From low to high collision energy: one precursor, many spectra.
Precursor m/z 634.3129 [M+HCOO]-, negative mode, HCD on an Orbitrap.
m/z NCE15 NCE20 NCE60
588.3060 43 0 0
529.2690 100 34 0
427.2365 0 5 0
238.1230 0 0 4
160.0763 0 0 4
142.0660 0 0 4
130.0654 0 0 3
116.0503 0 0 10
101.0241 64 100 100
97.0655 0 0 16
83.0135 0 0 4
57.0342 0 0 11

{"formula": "C34H43N3O6", "smiles": "C1=CC2C(O)C(C)=C(C)C3C(Cc4c[nH]c5ccccc45)NC(=O)C23C(=O)CC(NC(C)=O)C(O)C(O)C(C)=CC(C)C1"}
